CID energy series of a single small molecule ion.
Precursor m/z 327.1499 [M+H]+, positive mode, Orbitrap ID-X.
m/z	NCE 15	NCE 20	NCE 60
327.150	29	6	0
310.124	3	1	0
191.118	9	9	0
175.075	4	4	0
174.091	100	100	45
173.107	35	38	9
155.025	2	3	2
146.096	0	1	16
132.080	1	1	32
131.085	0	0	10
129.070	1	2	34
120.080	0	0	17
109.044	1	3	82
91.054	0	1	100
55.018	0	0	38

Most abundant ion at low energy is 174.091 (C11H12NO+); at high energy it is 91.054 (C7H7+).
1. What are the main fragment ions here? 174.091 C11H12NO+; 173.107 C11H13N2+; 146.096 C10H12N+; 132.080 C9H10N+; 131.085 C10H11+; 129.070 C10H9+; 120.080 C8H10N+; 109.044 C7H6F+
2. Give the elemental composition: C19H19FN2O2
3. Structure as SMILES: O=C(Cc1cccc(F)c1)NC1CCC(=O)NC1c1ccccc1
